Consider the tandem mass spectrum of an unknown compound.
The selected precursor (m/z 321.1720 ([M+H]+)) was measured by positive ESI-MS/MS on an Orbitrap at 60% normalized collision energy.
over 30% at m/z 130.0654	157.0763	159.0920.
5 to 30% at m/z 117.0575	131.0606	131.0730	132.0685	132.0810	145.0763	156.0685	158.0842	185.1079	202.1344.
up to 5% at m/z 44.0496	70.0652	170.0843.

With [M+H]+ as the ion type, we get M = 321.1720 - 1.0073 = 320.1647.
16 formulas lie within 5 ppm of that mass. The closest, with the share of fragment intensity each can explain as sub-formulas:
C16H21FN4O2 -0.4 ppm, 100%
C17H25N2O2P -2.0 ppm, 92%
C9H21FN10S -2.5 ppm, 81%
C18H25ClN2O -2.6 ppm, 92%
C19H20N4O +3.2 ppm, 100%
Tied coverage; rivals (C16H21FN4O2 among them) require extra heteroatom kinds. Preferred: C19H20N4O, +3.2 ppm, RDBE 12.
Reading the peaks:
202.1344 C12H16N3+, loss of C7H5NO
185.1079 C12H13N2+, loss of C7H8N2O
159.0920 C10H11N2+, loss of C9H10N2O
158.0842 C10H10N2+, loss of C9H11N2O
157.0763 C10H9N2+, loss of C9H12N2O
156.0685 C10H8N2+, loss of C9H13N2O
131.0606 C8H7N2+, loss of C11H14N2O
130.0654 C9H8N+, loss of C10H13N3O
117.0575 C8H7N+, loss of C11H14N3O
These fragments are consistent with iGOT1-01, C19H20N4O (O=C(Nc1ccccc1)N1CCN(c2cccc3[nH]ccc23)CC1).
